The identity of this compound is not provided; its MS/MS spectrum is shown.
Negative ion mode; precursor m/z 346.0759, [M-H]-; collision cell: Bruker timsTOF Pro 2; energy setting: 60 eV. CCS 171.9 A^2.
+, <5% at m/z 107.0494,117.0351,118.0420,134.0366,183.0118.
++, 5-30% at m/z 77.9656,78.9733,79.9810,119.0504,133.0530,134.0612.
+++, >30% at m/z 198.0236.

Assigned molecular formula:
C17H17NO5S
Propose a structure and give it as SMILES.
O=C(O)c1ccccc1CCNS(=O)(=O)c1ccc2c(c1)CCO2
Which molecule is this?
2-[2-(2,3-dihydro-1-benzofuran-5-sulfonamido)ethyl]benzoic acid
